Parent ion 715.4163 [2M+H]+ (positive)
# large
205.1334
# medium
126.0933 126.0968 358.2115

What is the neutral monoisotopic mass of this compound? 357.2052. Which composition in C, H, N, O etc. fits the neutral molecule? C20H27N3O3. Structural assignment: CC(NC(=O)C1CCC1)C(=O)N1CCC(C(=O)Nc2ccccc2)CC1. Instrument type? Bruker timsTOF Pro 2. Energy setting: 40 eV. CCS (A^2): 267.7.
